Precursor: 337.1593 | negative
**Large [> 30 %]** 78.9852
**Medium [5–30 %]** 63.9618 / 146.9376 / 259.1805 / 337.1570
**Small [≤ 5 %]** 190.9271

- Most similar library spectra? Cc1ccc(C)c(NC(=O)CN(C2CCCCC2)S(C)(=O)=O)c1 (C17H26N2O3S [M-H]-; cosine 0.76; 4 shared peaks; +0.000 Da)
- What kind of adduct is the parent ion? [M-H]-
- Which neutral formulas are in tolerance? C17H26N2O3S (+0.5 ppm), C15H28FO5P (+2.2 ppm), C12H27ClN6OS (+3.0 ppm), C10H20F6N6 (+3.6 ppm); 22 CHNOPSFCl formulas within 5 ppm
- Which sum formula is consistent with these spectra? C17H26N2O3S
- What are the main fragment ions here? 259.1805 C16H23N2O-, 78.9852 CH3O2S-, 63.9618 O2S-
- What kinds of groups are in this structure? amide, sulfonamide, benzene ring
- What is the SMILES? CC(NC(=O)CN(C1CCCCC1)S(C)(=O)=O)c1ccccc1
- MS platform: Orbitrap ID-X
- Energy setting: NCE 20%
